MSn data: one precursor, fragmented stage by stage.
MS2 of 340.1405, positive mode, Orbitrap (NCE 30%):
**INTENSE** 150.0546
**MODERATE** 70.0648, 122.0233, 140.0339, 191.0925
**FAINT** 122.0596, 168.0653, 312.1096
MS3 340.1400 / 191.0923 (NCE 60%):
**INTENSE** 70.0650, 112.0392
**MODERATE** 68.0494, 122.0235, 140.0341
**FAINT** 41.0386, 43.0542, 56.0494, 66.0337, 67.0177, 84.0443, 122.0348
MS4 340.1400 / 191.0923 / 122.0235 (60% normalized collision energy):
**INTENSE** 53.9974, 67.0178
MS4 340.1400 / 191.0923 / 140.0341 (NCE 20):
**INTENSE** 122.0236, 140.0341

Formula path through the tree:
C17H18N5O3+, minus C8H7NO2 gives C9H11N4O+
{"adduct": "[M+H]+", "formula": "C17H17N5O3", "smiles": "CCOc1ncccc1C(=O)N1CCC(Oc2nccnc2C#N)C1"}
